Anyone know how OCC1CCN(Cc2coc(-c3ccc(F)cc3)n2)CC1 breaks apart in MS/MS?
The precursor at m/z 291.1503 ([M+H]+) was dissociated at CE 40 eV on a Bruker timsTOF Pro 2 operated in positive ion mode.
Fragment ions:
peak 101.0392 63, peak 121.0455 999, peak 128.1078 41 (C7H14NO+), peak 148.0565 162 (C9H7FN+), peak 176.0512 66 (C10H7FNO+)
CCS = 169.4
